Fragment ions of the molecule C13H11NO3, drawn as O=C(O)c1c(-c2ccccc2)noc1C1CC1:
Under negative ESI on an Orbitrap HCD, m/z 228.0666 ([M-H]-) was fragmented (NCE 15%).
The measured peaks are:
41.998=3 81.034=3 108.045=18
116.050=3 142.066=2 156.081=25
183.068=6 184.076=100 228.066=14
